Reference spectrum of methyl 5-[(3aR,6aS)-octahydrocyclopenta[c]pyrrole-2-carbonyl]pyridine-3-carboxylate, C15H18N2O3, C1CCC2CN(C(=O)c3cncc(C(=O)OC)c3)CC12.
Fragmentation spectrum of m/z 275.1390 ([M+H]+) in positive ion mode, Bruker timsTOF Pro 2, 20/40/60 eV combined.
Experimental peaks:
strong (>30%): 110.0968 [C7H12N+] 166.0501 [C8H8NO3+] 275.1397 [C15H19N2O3+]
medium (5-30%): 78.0344 [C5H4N+] 106.0292 [C6H4NO+] 108.0447 [C6H6NO+] 136.0398 [C7H6NO2+] 138.0553 [C7H8NO2+]
weak (<5%): 80.0500 [C5H6N+] 81.0705 [C6H9+] 93.0688 [C7H9+] 95.0860 [C7H11+] 164.0345 [C8H6NO3+]
